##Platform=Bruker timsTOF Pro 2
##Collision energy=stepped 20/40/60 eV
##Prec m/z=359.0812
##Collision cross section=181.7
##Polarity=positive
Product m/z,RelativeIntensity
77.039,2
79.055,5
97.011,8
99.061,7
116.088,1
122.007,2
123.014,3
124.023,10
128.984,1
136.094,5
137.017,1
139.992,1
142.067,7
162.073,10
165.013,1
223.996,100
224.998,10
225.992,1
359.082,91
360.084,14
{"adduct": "[M+H]+", "precursor_ion": "C14H17F2N4OS2+", "fragments": "162.073 C7H10F2NO+, 136.094 C6H12F2N+, 99.061 C6H8F+", "formula": "C14H16F2N4OS2", "rdbe": "8", "groups": "urea, thiophene", "smiles": "Cc1ccsc1-c1nsc(NC(=O)N2CCCC(F)(F)CC2)n1"}
